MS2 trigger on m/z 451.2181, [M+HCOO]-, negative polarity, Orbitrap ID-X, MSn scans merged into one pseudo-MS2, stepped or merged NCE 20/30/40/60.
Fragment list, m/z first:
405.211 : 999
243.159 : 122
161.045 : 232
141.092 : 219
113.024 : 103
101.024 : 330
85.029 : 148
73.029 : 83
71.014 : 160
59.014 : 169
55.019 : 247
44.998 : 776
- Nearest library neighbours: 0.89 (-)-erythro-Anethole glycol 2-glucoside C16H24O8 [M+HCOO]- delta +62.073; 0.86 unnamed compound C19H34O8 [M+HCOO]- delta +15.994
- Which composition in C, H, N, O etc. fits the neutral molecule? C19H34O9
- Are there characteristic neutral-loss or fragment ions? 113.024 = hexuronic-acid or hexose ring fragment; 59.014 = acetate or sugar cross-ring ion
- How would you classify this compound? Terpene glycosides
- Deduced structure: O1C(CO)C(O)C(O)C(O)C1OC1CC(C)(C)C(O)(C=CC(C)O)C(C)C1O
